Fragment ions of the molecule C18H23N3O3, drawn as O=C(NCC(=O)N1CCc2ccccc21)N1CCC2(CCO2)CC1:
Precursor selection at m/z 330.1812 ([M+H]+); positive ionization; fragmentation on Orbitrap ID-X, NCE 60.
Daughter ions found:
strong (>30%): 42.0337 [C2H4N+] 91.0540 [C7H7+] 93.0697 [C7H9+] 119.0728 [C8H9N+] 124.0756 [C7H10NO+] 132.0807 [C9H10N+] 146.0600 [C9H8NO+] 154.0862 [C8H12NO2+]
medium (5-30%): 55.0540 [C4H7+] 56.0493 [C3H6N+] 67.0540 [C5H7+] 79.0539 [C6H7+] 81.0696 [C6H9+] 82.0649 [C5H8N+] 95.0489 [C6H7O+] 108.0806 [C7H10N+] 110.0963 [C7H12N+] 120.0806 [C8H10N+] 126.0912 [C7H12NO+] 136.0757 [C8H10NO+]
